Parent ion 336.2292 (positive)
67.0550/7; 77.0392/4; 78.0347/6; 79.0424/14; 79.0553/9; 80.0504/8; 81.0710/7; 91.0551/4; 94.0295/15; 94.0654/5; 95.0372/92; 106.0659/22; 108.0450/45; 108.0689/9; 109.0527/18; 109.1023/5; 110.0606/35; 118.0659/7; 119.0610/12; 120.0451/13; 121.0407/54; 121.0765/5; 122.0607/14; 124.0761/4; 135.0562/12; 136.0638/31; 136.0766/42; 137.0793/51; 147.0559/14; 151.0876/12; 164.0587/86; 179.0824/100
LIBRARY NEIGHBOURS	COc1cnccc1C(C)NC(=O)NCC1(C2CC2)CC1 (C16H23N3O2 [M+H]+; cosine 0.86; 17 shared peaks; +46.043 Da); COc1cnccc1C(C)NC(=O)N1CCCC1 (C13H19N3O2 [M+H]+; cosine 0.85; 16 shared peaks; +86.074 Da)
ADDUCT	[M+H]+
NEUTRAL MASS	335.2209
FORMULA	C18H29N3O3
PRECURSOR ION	C18H30N3O3+
FRAGMENTS	179.0824 C9H11N2O2+; 164.0587 C8H8N2O2+; 136.0766 C8H10NO+; 108.0450 C6H6NO+; 95.0372 C5H5NO+
SMILES	COc1cnccc1C(C)NC(=O)N(C)CC1(O)CCCCCC1
INSTRUMENT	Bruker timsTOF Pro 2
COLLISION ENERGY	60 eV
CCS	189.2
